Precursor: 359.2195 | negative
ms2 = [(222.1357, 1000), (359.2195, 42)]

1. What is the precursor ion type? [M-H]-
2. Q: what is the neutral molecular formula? C18H28N6O2
3. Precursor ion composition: C18H27N6O2-
4. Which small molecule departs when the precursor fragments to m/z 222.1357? C8H11NO
5. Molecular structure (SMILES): CN(Cc1cc(=O)[nH]c(N)n1)C1CCN(C(=O)NC(C2CC2)C2CC2)C1
6. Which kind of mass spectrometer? Bruker timsTOF Pro 2
7. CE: 20 eV
8. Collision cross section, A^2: 187.5
